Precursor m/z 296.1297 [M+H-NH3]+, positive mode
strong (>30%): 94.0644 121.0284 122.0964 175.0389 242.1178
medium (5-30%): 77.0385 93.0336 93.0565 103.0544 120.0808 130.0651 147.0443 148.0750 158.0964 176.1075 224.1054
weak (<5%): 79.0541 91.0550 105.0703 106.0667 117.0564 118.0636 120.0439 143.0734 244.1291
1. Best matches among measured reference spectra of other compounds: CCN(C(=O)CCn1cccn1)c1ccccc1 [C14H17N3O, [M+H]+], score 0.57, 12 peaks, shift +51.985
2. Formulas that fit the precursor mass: C17H25ClO3 (-0.8 ppm), C12H22F2N2O5 (-2.3 ppm), C18H20N2O3 (+5.1 ppm), C13H18F2N6O (-6.5 ppm); 36 CHNOPSFCl formulas within 10 ppm
3. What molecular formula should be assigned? C18H20N2O3
4. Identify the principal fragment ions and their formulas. 242.1178 C15H16NO2+, 224.1054 C15H14NO+, 176.1075 C11H14NO+, 175.0389 C10H7O3+, 130.0651 C9H8N+, 122.0964 C8H12N+, 121.0284 C7H5O2+, 94.0644 C6H8N+
5. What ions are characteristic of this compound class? 77.0385 = phenyl
6. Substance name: 2-{2-[(2-ethylphenyl)carbamoyl]ethoxy}benzamide
7. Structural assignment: CCc1ccccc1NC(=O)CCOc1ccccc1C(N)=O
8. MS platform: Bruker timsTOF Pro 2
9. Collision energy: stepped 20/40/60 eV
10. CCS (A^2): 166.2
